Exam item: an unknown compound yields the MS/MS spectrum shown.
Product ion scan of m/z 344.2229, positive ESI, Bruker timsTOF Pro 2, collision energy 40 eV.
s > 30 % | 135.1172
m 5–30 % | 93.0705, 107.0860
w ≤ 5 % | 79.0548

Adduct [M+H]+ -> M = 344.2229 - 1.0073 = 343.2156 Da
Accurate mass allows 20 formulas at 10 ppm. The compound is C21H29NO3 (+2.6 ppm, 8 rings plus double bonds).
Taking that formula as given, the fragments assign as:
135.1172 C10H15+, loss of C11H15NO3
107.0860 C8H11+, loss of C13H19NO3
93.0705 C7H9+, loss of C14H21NO3
79.0548 C6H7+, loss of C15H23NO3
Each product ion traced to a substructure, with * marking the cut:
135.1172 *C12CC3CC(CC(C3)C1)C2
Structure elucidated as COc1ccc(CCC(=O)NC23CC4CC(CC(C4)C2)C3)cc1OC; its formula is C21H29NO3.
